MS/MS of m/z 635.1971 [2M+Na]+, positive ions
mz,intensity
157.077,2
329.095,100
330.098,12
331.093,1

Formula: C15H18N2O3S
Name: 3-{[(oxolan-2-yl)methanesulfonyl]methyl}-1-phenyl-1H-pyrazole
Smiles: O=S(=O)(Cc1ccn(-c2ccccc2)n1)CC1CCCO1
Instrument: Bruker timsTOF Pro 2
Collision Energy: stepped 20/40/60 eV
Ccs: 237.8
